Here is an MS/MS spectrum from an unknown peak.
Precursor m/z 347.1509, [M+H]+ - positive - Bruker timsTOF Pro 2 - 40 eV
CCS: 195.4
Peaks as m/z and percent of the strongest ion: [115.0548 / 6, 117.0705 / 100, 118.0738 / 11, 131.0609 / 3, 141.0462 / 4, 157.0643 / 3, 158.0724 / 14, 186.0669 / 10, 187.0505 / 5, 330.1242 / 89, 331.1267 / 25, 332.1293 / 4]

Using [M+H]+, the arithmetic 347.1509 - 1.0073 gives 346.1436 Da for M.
72 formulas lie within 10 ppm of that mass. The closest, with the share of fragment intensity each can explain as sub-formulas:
C13H18N10S -0.1 ppm, 82%
C11H20FN8O2P +1.6 ppm, 87%
C20H18N4O2 +1.9 ppm, 91%
C10H16F2N10O2 +3.0 ppm, 87%
C15H19ClN8 +4.3 ppm, 87%
Since C20H18N4O2 explains more fragment intensity than any rival, it was chosen (+1.9 ppm, RDBE 14).
Major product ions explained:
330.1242 C20H16N3O2+, loss of ammonia (H3N)
186.0669 C10H8N3O+, loss of C10H11NO
158.0724 C9H8N3+, loss of C11H11NO2
141.0462 C9H5N2+, loss of C11H14N2O2
117.0705 C9H9+, loss of C11H10N4O2
115.0548 C9H7+, loss of C11H12N4O2
Bond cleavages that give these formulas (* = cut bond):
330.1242 *C(=O)c1ccn(-c2ccc(NC(=O)C3CCc4ccccc43)cc2)n1
186.0669 *c1ccc(-n2ccc(C(N)=O)n2)cc1
158.0724 *Nc1ccc(-n2ccc(*)n2)cc1
141.0462 *c1ccc(-n2ccc(*)n2)cc1
Conclusion: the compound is NC(=O)c1ccn(-c2ccc(NC(=O)C3CCc4ccccc43)cc2)n1, formula C20H18N4O2.
